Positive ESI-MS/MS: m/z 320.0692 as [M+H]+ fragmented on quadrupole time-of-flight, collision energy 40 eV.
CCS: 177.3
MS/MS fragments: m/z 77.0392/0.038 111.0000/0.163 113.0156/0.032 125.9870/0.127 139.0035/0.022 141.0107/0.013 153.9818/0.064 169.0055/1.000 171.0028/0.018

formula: C16H14ClNO4
name: methyl 4-(5-chloro-2-methoxybenzamido)benzoate
smiles: COC(=O)c1ccc(NC(=O)c2cc(Cl)ccc2OC)cc1
